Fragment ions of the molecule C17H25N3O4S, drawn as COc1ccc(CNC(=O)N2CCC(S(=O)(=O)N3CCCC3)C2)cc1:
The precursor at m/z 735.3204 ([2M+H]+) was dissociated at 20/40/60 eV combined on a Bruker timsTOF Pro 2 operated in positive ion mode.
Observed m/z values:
121.065	100
167.119	5
205.101	11
231.080	19
CCS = 267.9
